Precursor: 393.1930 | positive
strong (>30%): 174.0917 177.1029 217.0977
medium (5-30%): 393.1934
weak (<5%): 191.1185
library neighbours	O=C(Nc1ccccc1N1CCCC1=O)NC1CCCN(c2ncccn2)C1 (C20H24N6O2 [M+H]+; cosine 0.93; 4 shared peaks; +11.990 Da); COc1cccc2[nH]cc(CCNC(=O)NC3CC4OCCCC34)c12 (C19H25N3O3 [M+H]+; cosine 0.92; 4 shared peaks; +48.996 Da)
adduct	[M+H]+
formula	C22H24N4O3
smiles	COc1ccc2[nH]cc(CCNC(=O)Nc3ccc(NC(=O)C4CC4)cc3)c2c1
instrument	Bruker timsTOF Pro 2
collision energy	20 eV
ccs	197.9
